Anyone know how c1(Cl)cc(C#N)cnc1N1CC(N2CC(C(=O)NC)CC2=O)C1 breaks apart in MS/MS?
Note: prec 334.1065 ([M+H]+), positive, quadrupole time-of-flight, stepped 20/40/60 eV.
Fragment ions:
Product m/z,intensity
334.108,100
192.033,54
166.018,15
136.991,11
156.056,8
126.056,5
204.033,5
181.098,3
169.098,3
221.060,3
CCS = 170.4
